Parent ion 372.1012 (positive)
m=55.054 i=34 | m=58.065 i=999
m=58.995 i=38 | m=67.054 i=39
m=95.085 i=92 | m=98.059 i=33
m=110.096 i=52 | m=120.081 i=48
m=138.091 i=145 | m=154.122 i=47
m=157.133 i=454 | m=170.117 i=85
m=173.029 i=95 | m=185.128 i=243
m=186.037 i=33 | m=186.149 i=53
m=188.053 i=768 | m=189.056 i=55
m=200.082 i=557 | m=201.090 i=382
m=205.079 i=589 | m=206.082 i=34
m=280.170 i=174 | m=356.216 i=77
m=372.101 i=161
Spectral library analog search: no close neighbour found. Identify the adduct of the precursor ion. [M+H]+. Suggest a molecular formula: C18H17N3O4S. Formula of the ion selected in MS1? C18H18N3O4S+. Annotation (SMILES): c1(S(=O)(=O)Nc2cccnc2Nc2ccc(O)cc2)ccc(OC)cc1. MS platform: Orbitrap ID-X. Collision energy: merged NCE 15/20/60.
